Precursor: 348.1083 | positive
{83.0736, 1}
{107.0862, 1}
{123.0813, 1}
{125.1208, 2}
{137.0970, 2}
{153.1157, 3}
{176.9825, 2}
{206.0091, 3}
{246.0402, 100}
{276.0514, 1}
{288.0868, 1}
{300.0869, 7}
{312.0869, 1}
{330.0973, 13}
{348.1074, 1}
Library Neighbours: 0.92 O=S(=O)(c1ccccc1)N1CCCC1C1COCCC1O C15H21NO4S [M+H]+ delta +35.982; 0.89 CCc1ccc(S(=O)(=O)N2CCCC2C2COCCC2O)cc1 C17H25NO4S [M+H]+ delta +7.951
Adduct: [M+H]+
Formula: C15H19F2NO4S
Precursor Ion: C15H20F2NO4S+
Smiles: C1(O)CCOCC1C1CCCN1S(=O)(=O)c1cc(F)cc(F)c1
Name: 3-[1-(3,5-difluorobenzenesulfonyl)pyrrolidin-2-yl]oxan-4-ol
Instrument: Bruker timsTOF Pro 2
Collision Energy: 20 eV
Ccs: 169.6
